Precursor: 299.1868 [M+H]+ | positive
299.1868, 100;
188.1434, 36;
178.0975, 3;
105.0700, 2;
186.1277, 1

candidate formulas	C9H24ClFN8 (-0.4 ppm), C17H22N4O (+0.5 ppm), C17H30S2 (+2.1 ppm); 7 CHNOPSFCl formulas within 5 ppm
formula	C17H22N4O
groups	amide; tertiary amine; benzene ring; piperidine; pyrazole
smiles	O=C(NC1CCN(CCc2ccccc2)CC1)c1ccn[nH]1
instrument	Orbitrap ID-X
collision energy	NCE 20%
